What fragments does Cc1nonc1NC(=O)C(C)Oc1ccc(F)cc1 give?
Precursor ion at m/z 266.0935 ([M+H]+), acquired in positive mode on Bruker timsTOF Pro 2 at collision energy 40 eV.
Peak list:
large (>30%): m/z 91.0539, 95.0297, 109.0466, 111.0604, 139.0575
medium (5-30%): m/z 69.0086, 69.0457, 119.0513
